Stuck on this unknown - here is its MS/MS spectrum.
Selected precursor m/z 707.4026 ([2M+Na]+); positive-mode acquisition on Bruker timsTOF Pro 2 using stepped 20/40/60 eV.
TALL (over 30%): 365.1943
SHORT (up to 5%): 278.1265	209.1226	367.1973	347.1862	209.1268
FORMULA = C19H26N4O2
SMILES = CN(C)C(=O)CC1(O)CCCN(Cc2c[nH]nc2-c2ccccc2)C1
